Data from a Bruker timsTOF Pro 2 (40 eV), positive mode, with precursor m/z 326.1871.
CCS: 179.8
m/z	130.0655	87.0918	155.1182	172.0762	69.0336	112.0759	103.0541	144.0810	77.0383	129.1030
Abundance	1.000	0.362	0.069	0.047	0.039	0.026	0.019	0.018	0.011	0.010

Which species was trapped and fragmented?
[M+H]+
What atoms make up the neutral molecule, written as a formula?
C19H23N3O2
Diagnostic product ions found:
130.0655 = indolylmethyl (quinolinium)
Assigned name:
1-(4-cyclopropanecarbonylpiperazin-1-yl)-3-(1H-indol-3-yl)propan-1-one
Best-matching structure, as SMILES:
O=C(CCc1c[nH]c2ccccc12)N1CCN(C(=O)C2CC2)CC1
